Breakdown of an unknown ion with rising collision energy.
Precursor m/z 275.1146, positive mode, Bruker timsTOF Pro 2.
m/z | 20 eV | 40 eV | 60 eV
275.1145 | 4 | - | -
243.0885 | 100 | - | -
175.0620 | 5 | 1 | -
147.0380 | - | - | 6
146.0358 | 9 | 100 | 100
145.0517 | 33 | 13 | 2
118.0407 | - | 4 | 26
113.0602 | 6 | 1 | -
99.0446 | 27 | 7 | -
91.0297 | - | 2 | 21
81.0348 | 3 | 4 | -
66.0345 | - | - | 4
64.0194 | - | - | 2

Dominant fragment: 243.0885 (C12H11N4O2+) at low energy, 146.0358 (C7H4N3O+) at high energy.
Question: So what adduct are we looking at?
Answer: [M+H]+
Question: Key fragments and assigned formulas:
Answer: 243.0885 C12H11N4O2+, 146.0358 C7H4N3O+, 145.0517 C7H5N4+, 118.0407 C6H4N3+, 99.0446 C5H7O2+
Question: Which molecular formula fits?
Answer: C13H14N4O3
Question: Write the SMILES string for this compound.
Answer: COC(=O)C1(CNC(=O)c2cc3ncccn3n2)CC1
Question: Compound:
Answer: methyl 1-[({pyrazolo[1,5-a]pyrimidin-2-yl}formamido)methyl]cyclopropane-1-carboxylate
